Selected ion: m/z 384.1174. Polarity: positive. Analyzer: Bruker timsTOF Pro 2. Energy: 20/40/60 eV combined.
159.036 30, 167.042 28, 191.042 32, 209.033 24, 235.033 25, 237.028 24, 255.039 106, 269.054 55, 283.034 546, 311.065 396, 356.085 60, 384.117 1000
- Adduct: [M+H]+
- Composition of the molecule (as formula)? C17H16F3N3O4
- Translate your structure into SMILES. CCOC(=O)c1cnn(-c2ccc(C(=O)N3CC(O)C3)cc2)c1C(F)(F)F
